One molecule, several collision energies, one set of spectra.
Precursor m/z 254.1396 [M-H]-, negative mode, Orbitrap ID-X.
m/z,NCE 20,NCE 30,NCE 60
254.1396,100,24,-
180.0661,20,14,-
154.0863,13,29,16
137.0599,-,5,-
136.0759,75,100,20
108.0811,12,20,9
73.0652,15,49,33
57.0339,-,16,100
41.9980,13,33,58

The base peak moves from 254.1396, C13H20NO4-, at the lowest energy to 57.0339, C3H5O-, at the highest.
1. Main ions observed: 180.0661 C9H10NO3-, 154.0863 C8H12NO2-, 136.0759 C8H10NO-, 108.0811 C7H10N-, 73.0652 C4H9O-, 57.0339 C3H5O-, 41.9980 CNO-
2. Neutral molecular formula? C13H21NO4
3. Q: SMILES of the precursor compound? C=CCC1(C(=O)O)CCCN1C(=O)OC(C)(C)C
